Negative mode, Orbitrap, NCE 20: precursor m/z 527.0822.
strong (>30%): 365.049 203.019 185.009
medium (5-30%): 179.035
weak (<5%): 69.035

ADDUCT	[M-H]-
NEUTRAL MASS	528.0904
CANDIDATE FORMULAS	C25H20O13 (-1.7 ppm), C16H28ClF2N2O9PS (-2.8 ppm), C18H20ClF3N4O9 (+4.5 ppm); 350 CHNOPSFCl formulas within 5 ppm
FORMULA	C25H20O13
DIAGNOSTIC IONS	179.035 = caffeate
CLASS	Tetracarboxylic acids and derivatives
SMILES	C1(C(=O)O)OC(C(=O)O)=CC(OC(=O)C=Cc2ccc(O)c(O)c2)C1OC(=O)C=Cc1ccc(O)c(O)c1
NAME	(2S,3R,4R)-3,4-bis[[(E)-3-(3,4-dihydroxyphenyl)prop-2-enoyl]oxy]-3,4-dihydro-2H-pyran-2,6-dicarboxylic acid
REPORTED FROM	Ipomoea batatas
